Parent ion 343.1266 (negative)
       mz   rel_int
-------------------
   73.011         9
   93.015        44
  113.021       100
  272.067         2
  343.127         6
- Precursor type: [M-H]-
- Computed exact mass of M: 344.1336
- Which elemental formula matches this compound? C19H18F2N2O2
- how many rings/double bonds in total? 11
- Write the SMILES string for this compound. Fc1cc(F)cc(C(=O)Nc2cccc(C)c2C(=O)N2CCCC2)c1
- Instrument: Bruker timsTOF Pro 2
- Energy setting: 40 eV
- CCS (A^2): 176.8
